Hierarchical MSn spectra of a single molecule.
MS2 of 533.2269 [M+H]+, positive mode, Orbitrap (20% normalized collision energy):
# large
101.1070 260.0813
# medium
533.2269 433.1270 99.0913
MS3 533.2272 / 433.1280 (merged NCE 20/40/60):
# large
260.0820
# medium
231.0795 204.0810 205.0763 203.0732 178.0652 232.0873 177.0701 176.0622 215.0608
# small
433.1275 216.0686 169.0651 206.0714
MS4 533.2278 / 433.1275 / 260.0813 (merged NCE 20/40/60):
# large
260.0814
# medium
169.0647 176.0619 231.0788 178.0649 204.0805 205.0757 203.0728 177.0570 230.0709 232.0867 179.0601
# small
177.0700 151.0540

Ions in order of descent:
C29H28F3N6O+, minus C5H12N2 gives C24H16F3N4O+, minus C8H6F3N gives C16H10N3O+
Neutral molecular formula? C29H27F3N6O. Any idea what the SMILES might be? Cc1ccc(C(=O)Nc2ccc(CN3CCN(C)CC3)c(C(F)(F)F)c2)cc1C#Cc1cnc2[nH]ncc2c1.
